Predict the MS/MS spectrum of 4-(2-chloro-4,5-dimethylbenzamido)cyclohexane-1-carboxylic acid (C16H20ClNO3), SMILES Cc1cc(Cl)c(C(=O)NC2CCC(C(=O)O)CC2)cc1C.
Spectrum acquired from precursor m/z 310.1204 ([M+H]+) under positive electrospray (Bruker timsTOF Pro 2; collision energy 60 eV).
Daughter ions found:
103.0546(100%) [C8H7+] 139.0319(96%) [C8H8Cl+] 167.0273(75%) [C9H8ClO+] 77.0389(52%) [C6H5+] 105.0700(29%) [C8H9+] 81.0704(29%) [C6H9+] 79.0546(22%) [C6H7+]
